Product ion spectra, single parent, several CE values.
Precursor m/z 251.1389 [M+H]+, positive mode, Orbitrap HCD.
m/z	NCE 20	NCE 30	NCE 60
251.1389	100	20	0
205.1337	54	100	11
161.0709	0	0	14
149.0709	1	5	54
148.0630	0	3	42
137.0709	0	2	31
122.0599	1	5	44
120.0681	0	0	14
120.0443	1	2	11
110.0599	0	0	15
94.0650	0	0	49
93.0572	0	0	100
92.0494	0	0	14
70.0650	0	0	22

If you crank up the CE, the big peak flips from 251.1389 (C13H19N2O3+) to 93.0572 (C6H7N+).
Peak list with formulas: 205.1337 C12H17N2O+; 161.0709 C9H9N2O+; 149.0709 C8H9N2O+; 148.0630 C8H8N2O+; 137.0709 C7H9N2O+; 122.0599 C7H8NO+; 120.0681 C7H8N2+; 120.0443 C7H6NO+. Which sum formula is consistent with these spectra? C13H18N2O3. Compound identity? (2R)-4-methyl-2-[(5-methylpyridin-3-yl)formamido]pentanoic acid. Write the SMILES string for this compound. Cc1cncc(C(=O)NC(CC(C)C)C(=O)O)c1.
